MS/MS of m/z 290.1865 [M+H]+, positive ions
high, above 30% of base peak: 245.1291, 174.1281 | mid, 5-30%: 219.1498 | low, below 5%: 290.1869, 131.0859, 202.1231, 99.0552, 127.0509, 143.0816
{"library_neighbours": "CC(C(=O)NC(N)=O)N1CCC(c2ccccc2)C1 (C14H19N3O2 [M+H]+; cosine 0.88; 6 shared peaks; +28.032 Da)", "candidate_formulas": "C16H23N3O2 (+0.7 ppm), C13H24FN3O3 (-3.3 ppm), C15H28ClNO2 (-5.6 ppm), C9H20FN9O (+6.0 ppm); 10 CHNOPSFCl formulas within 10 ppm", "formula": "C16H23N3O2", "precursor_ion": "C16H24N3O2+", "fragments": "245.1291 C14H17N2O2+; 219.1498 C13H19N2O+; 174.1281 C12H16N+", "smiles": "CCNC(=O)NC(=O)C(C)N1CCC(c2ccccc2)C1", "instrument": "Bruker timsTOF Pro 2", "collision_energy": "20 eV", "ccs": "173.7"}
